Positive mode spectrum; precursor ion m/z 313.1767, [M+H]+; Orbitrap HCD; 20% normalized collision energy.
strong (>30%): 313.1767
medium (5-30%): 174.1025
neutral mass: 312.1699
formula: C16H20N6O
fragments: 174.1025 C10H12N3+
groups: amide; pyrazole
smiles: CN(C(=O)c1ccnn1C)C1CN(c2cc3c(nn2)CCC3)C1
